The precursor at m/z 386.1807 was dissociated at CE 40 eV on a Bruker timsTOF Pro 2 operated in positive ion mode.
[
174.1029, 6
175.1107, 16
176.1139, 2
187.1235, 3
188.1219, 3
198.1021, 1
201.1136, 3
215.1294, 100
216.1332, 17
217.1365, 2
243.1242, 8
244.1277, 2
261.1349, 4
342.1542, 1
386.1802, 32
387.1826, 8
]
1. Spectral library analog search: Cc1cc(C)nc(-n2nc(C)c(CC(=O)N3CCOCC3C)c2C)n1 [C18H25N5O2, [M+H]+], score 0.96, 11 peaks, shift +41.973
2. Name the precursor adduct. [M+H]+
3. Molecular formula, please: C17H22F3N5O2
4. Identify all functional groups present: amide, alcohol, pyrazole, pyrimidine, trifluoromethyl
5. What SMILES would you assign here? Cc1cc(C)nc(-n2nc(C)c(CC(=O)N(CCO)CC(F)(F)F)c2C)n1
